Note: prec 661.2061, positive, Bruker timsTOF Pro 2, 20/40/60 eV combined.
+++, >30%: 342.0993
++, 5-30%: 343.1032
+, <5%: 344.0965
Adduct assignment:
[2M+Na]+
If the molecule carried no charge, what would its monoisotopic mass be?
319.1088
Determine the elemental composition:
C16H18ClN3O2
Report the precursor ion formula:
C32H36Cl2N6NaO4+
